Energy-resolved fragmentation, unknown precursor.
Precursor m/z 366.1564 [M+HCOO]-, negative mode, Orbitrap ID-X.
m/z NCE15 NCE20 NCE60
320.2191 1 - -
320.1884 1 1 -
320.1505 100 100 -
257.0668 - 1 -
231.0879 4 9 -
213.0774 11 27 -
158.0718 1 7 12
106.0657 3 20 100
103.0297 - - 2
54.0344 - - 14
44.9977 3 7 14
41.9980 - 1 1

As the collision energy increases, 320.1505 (C18H18N5O-) gives way to 106.0657 (C7H8N-) as the dominant ion.
Fragments: 320.1505 C18H18N5O-; 213.0774 C11H9N4O-; 158.0718 C9H8N3-; 106.0657 C7H8N-
Formula: C18H19N5O
Smiles: Cc1ccccc1NC(=O)NCc1cc(-c2ccncc2)nn1C
